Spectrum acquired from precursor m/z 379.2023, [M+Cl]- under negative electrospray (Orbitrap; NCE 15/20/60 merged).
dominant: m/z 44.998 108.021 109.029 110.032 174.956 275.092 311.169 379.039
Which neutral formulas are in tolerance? C10H30ClFN10 (+0.4 ppm), C18H28N6O (+1.3 ppm), C18H36N2S2 (+2.6 ppm), C23H30F2 (+3.9 ppm); 9 CHNOPSFCl formulas within 5 ppm. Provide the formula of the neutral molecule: C18H28N6O. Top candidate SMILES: Cc1c(NC(=O)N2CCC(c3ccnn3C)CC2)cnn1CC(C)C.
